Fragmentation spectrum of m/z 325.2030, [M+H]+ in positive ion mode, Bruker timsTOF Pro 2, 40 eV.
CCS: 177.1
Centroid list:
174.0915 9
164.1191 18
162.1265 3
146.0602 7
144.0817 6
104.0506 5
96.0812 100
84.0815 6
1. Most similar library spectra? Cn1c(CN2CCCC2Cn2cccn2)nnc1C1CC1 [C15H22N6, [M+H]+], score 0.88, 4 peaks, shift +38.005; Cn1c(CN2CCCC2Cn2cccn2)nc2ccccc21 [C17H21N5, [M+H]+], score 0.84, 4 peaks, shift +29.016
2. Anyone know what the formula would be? C19H24N4O
3. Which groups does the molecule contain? amide; tertiary amine; benzene ring; pyrrolidine; pyrazole
4. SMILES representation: O=C(CCN1CCCC1Cn1cccn1)N1CCc2ccccc21
